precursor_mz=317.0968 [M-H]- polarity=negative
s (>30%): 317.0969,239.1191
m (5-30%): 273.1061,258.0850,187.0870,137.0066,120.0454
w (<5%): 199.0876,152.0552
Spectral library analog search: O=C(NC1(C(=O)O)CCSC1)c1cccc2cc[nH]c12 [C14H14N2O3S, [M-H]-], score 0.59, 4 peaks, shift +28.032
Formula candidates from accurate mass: C16H18N2O3S (+0.8 ppm), C11H19ClN6OS (+3.5 ppm), C13H16F2N2O5 (+4.2 ppm), C9H21ClFN4O3P (+5.3 ppm); 65 CHNOPSFCl formulas within 10 ppm
Give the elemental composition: C16H18N2O3S
Key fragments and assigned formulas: 273.1061 C15H17N2OS-; 258.0850 C14H14N2OS-; 120.0454 C7H6NO-
Which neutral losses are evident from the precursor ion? CO2 (carbon dioxide) to 273.1061
Exam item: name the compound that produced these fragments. 4-({1-[2-(propan-2-yl)-1,3-thiazol-4-yl]ethyl}carbamoyl)benzoic acid
SMILES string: CC(C)c1nc(C(C)NC(=O)c2ccc(C(=O)O)cc2)cs1
Instrument: Bruker timsTOF Pro 2
Energy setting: 20 eV
Collision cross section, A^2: 194.3
